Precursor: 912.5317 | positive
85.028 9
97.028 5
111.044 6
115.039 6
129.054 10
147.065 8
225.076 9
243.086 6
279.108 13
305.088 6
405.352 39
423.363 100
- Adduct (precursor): [M+NH4]+
- Which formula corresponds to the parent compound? C47H74O16
- Chemical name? challenge-149
- Any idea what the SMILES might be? CC1OC(OC2C(O)C(C(=O)O)OC(OC3CCC4(C)C(CCC5(C)C4C=CC4=C6CC(C)(C)CC(O)C6(C)CCC45C)C3(C)C)C2OC2OCC(O)C(O)C2O)C(O)C(O)C1O
- MS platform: Orbitrap ID-X
- Collision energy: NCE 20
